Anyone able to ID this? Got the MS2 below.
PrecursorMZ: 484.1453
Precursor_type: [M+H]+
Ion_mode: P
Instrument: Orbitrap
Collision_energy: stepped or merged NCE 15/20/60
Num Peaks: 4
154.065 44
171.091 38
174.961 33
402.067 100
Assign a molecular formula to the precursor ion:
C25H27ClN3O3S+
Lost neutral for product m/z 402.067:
C6H10
What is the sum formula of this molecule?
C25H26ClN3O3S
From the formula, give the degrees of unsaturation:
14
Please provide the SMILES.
O=C(CN(C1CCCCC1)S(=O)(=O)c1ccc(Cl)cc1)NN=Cc1cccc2ccccc12
